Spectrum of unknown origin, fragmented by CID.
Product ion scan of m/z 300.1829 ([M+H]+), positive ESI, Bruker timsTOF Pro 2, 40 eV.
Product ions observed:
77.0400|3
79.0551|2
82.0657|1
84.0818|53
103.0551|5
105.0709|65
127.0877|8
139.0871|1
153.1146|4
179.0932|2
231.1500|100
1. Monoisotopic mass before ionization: 299.1746
2. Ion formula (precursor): C16H22N5O+
3. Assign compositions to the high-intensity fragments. 231.1500 C14H19N2O+; 153.1146 C7H13N4+; 127.0877 C6H11N2O+; 105.0709 C8H9+; 103.0551 C8H7+; 84.0818 C5H10N+; 77.0400 C6H5+
4. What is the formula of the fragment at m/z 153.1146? C7H13N4+
5. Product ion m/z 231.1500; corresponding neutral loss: C2H3N3
6. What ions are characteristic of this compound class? 77.0400 = phenyl
7. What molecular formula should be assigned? C16H21N5O
8. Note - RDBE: 9
9. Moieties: urea, benzene ring, pyrrolidine
10. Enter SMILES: O=C(NCCc1ccccc1)N1CCCC1Cn1cncn1
